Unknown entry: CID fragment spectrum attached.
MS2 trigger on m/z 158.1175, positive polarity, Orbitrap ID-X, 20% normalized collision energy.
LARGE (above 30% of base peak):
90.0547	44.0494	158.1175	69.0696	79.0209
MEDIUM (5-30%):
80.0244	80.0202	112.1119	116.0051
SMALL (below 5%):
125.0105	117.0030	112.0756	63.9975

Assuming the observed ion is [M+H]+, M is 158.1175 - 1.0073 = 157.1102 Da.
A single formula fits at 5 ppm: C8H15NO2 (-0.4 ppm; RDBE 2).
Explaining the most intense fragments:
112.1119 C7H14N+, loss of formic acid (or H2O + CO) (CH2O2)
90.0547 C3H8NO2+, loss of C5H8
69.0696 C5H9+, loss of C3H7NO2
44.0494 C2H6N+, loss of C6H10O2
Conclusion: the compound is CC(NC1CCCC1)C(=O)O, formula C8H15NO2.
